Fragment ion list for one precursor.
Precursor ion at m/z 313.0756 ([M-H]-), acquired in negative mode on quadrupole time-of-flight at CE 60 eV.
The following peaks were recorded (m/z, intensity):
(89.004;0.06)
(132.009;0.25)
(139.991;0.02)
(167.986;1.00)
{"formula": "C17H15ClN2O2", "smiles": "CC(C)Oc1ccc(NC(=O)c2ccc(C#N)cc2)cc1Cl"}
